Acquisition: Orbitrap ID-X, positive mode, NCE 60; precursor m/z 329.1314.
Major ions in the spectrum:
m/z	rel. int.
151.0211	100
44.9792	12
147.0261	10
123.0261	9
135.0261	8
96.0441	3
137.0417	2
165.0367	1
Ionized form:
[M+H]+
Which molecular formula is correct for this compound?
C18H20N2O2S
Top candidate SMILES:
CSc1ccccc1C(=O)N1CCCC(Oc2ccncc2)C1
